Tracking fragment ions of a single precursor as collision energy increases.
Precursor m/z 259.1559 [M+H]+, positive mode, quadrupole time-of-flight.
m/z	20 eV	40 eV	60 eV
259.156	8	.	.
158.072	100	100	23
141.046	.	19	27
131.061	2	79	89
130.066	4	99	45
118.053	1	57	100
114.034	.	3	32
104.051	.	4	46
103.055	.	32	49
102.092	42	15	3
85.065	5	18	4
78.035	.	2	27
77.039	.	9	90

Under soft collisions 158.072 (C9H8N3+) leads; under hard collisions 118.053 (C7H6N2+) leads.
Question: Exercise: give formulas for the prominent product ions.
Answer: 158.072 C9H8N3+, 141.046 C9H5N2+, 131.061 C8H7N2+, 118.053 C7H6N2+, 102.092 C5H12NO+, 85.065 C5H9O+, 78.035 C5H4N+
Question: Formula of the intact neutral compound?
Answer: C14H18N4O
Question: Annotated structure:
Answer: c1cncc(-c2n[nH]cc2CNCC2CCCO2)c1
